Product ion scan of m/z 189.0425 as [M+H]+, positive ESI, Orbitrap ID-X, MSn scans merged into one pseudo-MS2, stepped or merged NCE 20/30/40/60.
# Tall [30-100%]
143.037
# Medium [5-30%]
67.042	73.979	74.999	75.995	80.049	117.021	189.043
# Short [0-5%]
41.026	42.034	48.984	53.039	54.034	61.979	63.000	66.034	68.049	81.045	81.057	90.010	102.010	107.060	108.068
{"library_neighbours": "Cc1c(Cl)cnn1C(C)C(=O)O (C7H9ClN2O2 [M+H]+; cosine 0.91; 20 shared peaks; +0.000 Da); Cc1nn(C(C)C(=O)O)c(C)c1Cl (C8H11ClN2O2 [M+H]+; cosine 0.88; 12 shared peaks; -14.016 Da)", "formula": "C7H9ClN2O2", "smiles": "Cc1nn(C(C)C(=O)O)cc1Cl"}
